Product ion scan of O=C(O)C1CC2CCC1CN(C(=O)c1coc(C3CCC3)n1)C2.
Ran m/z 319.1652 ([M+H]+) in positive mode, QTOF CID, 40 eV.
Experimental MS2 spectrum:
+++ (>30%)	150.0558 [C8H8NO2+]	125.0160 [C8HN2+]
++ (5-30%)	273.1605 [C16H21N2O2+]	127.0133
+ (<5%)	301.1549 [C17H21N2O3+]	122.0606 [C7H8NO+]	94.0655 [C6H8N+]	67.0548 [C5H7+]
